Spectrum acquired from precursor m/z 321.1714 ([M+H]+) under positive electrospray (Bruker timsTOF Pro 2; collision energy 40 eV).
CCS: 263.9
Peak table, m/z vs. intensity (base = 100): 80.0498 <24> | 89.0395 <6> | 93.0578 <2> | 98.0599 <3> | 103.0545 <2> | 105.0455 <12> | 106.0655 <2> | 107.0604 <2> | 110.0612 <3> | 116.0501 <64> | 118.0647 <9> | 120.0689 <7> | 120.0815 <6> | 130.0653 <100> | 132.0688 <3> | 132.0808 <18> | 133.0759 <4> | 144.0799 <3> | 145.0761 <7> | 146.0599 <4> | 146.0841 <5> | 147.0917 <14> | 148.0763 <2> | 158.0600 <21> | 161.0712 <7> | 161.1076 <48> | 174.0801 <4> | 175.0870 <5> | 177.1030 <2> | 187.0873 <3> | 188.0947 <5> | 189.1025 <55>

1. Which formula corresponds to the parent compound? C19H20N4O
2. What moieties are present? lactam, secondary amine, nitrile, benzene ring, pyridine
3. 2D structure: C(NCc1cccc(C#N)c1)C1CC(=O)N(C)C1c1ccncc1
